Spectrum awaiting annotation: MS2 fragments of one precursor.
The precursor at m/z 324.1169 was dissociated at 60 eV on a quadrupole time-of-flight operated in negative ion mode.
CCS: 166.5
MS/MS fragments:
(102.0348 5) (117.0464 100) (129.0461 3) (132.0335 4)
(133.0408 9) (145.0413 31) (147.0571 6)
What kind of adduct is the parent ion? [M-H]-
Monoisotopic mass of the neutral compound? 325.1238
State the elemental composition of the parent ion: C15H16F2N3O3-
Assigned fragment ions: 145.0413 C8H5N2O-, 133.0408 C7H5N2O-, 117.0464 C4H6FN2O-
Give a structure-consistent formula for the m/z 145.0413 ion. C8H5N2O-
Identify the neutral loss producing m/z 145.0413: C7H11F2NO2
What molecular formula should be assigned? C15H17F2N3O3
Sum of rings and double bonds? 8
Structural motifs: amide, lactam, alcohol, tertiary amine, benzene ring, pyrrolidine
Can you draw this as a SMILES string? O=C1CN(C(=O)CN2CC(F)(F)CC2CO)c2ccccc2N1
